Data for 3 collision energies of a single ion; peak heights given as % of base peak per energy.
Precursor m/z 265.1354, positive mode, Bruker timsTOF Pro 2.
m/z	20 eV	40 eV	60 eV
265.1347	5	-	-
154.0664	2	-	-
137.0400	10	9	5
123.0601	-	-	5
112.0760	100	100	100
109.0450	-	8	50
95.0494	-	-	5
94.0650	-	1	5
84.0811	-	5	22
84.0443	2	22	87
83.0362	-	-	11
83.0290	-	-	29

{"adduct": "[M+H]+", "formula": "C14H17FN2O2", "smiles": "CCN1CC(NC(=O)c2ccc(C)c(F)c2)CC1=O"}
